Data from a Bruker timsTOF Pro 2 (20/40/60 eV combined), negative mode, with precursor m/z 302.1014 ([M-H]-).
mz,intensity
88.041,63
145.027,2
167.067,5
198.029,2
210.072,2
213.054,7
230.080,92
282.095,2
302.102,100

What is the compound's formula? C14H16F3NO3. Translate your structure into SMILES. CC(CC(=O)NCCC(=O)O)c1ccc(C(F)(F)F)cc1.
